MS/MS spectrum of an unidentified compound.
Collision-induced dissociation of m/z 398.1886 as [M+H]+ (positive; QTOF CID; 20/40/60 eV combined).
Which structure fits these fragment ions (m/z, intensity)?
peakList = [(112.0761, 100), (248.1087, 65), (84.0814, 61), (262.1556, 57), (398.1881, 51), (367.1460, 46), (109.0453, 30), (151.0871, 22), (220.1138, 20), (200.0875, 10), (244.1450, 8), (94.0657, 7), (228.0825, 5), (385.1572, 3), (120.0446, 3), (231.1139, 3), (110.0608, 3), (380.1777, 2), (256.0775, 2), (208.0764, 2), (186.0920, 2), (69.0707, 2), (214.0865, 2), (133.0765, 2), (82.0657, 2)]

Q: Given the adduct [M+H]+, what is the neutral mass? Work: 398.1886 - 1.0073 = 397.1813 Da.
Mass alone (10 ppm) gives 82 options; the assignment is C22H24FN3O3, error +2.9 ppm, RDBE 12.
Consistent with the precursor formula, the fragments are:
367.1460 C21H20FN2O3+, loss of methylamine (CH5N)
248.1087 C14H15FNO2+, loss of C8H10N2O
228.0825 C14H11FNO+, loss of C8H14N2O2
220.1138 C13H15FNO+, loss of C9H10N2O2
200.0875 C13H11FN+, loss of C9H14N2O3
151.0871 C8H11N2O+, loss of C14H14FNO2
112.0761 C6H10NO+, loss of C16H15FN2O2
109.0453 C7H6F+, loss of C15H19N3O3; fluorobenzyl
84.0814 C5H10N+, loss of C17H15FN2O3; tetrahydropyridinium (piperidine type)
The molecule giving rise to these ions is CNC(=O)c1cccc(NC(=O)C2CCCN(C(=O)Cc3ccc(F)cc3)C2)c1 (C22H24FN3O3).
